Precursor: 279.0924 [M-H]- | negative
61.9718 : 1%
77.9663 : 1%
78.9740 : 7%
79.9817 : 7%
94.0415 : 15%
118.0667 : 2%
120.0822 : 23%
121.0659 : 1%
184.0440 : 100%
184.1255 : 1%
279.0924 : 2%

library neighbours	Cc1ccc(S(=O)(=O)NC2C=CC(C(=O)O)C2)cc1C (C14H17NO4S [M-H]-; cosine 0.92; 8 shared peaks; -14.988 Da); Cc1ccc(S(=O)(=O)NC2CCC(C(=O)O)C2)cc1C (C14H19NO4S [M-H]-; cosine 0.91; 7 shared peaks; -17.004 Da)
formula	C12H16N4O2S
smiles	Cc1ccc(S(=O)(=O)NC(C)c2nc[nH]n2)cc1C
name	3,4-dimethyl-N-[1-(1H-1,2,4-triazol-3-yl)ethyl]benzene-1-sulfonamide
instrument	Bruker timsTOF Pro 2
collision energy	20/40/60 eV combined
ccs	161.8
